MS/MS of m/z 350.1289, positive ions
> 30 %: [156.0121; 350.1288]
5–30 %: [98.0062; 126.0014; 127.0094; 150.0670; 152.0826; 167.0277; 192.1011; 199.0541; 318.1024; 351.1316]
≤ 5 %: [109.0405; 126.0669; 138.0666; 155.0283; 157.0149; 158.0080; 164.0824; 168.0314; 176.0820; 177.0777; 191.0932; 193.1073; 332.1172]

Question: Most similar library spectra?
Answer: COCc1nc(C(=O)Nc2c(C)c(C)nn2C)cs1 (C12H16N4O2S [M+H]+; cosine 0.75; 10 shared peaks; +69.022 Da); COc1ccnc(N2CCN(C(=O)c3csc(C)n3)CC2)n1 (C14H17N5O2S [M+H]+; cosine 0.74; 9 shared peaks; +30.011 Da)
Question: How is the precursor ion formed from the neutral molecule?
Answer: [M+H]+
Question: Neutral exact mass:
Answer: 349.1209
Question: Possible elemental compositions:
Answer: C10H22F3N5OS2 (-0.5 ppm), C13H13F2N9O (+1.5 ppm), C10H14F3N9O2 (-1.8 ppm), C15H19N5O3S (+2.2 ppm), C15H19F4N3S (-5.6 ppm); 79 CHNOPSFCl formulas within 10 ppm
Question: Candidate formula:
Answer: C15H19N5O3S
Question: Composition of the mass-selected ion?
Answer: C15H20N5O3S+
Question: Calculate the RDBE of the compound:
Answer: 9
Question: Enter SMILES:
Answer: COCc1nc(C(=O)N2CCN(c3nccc(OC)n3)CC2)cs1
Question: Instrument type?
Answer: Bruker timsTOF Pro 2
Question: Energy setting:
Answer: 20/40/60 eV combined
Question: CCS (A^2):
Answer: 173.0
